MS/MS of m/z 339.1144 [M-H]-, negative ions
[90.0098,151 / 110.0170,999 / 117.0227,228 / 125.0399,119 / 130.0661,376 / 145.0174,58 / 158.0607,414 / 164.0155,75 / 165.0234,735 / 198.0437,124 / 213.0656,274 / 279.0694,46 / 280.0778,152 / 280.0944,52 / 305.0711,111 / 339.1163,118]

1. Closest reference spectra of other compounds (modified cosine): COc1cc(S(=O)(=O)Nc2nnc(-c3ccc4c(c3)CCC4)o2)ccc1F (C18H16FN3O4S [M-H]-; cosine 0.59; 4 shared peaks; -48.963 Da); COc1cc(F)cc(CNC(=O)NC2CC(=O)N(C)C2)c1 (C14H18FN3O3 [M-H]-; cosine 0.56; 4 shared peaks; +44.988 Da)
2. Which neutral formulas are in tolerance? C16H22Cl2N4 (-1.4 ppm), C19H17FN2O3 (-1.9 ppm), C14H20N4O4S (+3.4 ppm), C21H21ClO2 (-3.9 ppm), C11H24N4O4S2 (-6.5 ppm); 71 CHNOPSFCl formulas within 10 ppm
3. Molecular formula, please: C19H17FN2O3
4. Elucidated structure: COc1cc(C(=O)NCc2cc3ccccc3n(C)c2=O)ccc1F
5. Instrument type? Bruker timsTOF Pro 2
6. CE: 40 eV
7. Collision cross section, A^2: 187.0
